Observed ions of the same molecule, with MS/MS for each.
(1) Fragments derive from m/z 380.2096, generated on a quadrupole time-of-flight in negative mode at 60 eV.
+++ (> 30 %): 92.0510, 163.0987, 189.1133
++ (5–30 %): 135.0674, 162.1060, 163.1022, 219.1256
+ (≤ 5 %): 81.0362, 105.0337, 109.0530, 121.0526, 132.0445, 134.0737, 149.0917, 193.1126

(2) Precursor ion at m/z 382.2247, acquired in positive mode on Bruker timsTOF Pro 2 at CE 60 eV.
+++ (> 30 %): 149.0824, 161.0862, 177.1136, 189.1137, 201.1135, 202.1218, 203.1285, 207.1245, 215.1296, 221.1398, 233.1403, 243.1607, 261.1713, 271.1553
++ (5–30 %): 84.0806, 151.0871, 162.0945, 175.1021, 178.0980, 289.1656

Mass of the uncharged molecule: 381.2169 from 380.2096 as [M-H]-; 381.2174 from 382.2247 as [M+H]+.
- Neutral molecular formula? C21H27N5O2
- Top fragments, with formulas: from the [M+H]+ precursor, 261.1713 C14H21N4O+, 233.1403 C12H17N4O+, 215.1296 C12H15N4+, 207.1245 C10H15N4O+, 189.1137 C10H13N4+
- Predicted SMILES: O=C(Nc1ccccc1)C1CCCN(c2cc(N3CCCC3CO)ncn2)C1
